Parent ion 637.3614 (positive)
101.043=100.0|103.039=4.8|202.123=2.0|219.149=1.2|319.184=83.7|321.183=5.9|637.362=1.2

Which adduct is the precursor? [2M+H]+
Neutral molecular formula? C18H26N2OS
MS2 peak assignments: 319.184 C18H27N2OS+; 101.043 C5H9S+
Translate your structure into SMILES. O=C(c1ccc(CNC2CCCSC2)cc1)N1CCCCC1
MS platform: Bruker timsTOF Pro 2
Which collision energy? 20/40/60 eV combined
Collision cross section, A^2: 253.5
